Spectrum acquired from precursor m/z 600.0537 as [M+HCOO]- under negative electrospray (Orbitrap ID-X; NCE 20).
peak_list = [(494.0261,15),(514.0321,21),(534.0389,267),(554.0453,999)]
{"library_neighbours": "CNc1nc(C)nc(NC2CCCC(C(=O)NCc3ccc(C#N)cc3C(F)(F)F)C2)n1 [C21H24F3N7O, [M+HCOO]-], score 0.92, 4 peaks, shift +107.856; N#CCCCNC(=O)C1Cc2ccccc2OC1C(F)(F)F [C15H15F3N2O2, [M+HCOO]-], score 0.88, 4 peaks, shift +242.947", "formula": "C22H17Cl2F6N3O3", "neutral_losses": "CH2O2 (formic acid from the adduct) to 554.0453", "class": "Benzenoids > Benzene and substituted derivatives > Benzoic acids and derivatives", "name": "Fluralaner", "smiles": "Cc1cc(C2=NOC(c3cc(Cl)cc(Cl)c3)(C(F)(F)F)C2)ccc1C(=O)NCC(=O)NCC(F)(F)F"}
